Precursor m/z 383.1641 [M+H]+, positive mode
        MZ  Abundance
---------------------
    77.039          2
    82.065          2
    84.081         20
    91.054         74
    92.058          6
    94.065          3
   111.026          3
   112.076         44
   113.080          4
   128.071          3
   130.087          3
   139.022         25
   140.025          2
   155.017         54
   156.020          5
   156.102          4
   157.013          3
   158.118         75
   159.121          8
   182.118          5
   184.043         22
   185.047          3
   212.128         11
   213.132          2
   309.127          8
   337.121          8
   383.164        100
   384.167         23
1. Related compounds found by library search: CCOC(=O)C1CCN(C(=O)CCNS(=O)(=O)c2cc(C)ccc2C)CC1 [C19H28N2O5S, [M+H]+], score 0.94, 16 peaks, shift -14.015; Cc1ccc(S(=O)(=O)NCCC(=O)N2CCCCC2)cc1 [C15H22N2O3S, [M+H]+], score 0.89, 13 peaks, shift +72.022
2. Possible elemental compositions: C17H32FO2PS2 (+0.7 ppm), C18H26N2O5S (+1.5 ppm), C18H26F4O2S (-5.6 ppm), C23H26O3S (-9.0 ppm); 103 CHNOPSFCl formulas within 10 ppm
3. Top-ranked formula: C18H26N2O5S
4. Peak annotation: 158.118 C8H16NO2+; 155.017 C7H7O2S+; 91.054 C7H7+
5. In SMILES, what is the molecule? CCOC(=O)C1CCN(C(=O)CCNS(=O)(=O)c2ccc(C)cc2)CC1
6. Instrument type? Bruker timsTOF Pro 2
7. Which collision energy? 20/40/60 eV combined
8. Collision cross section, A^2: 190.5
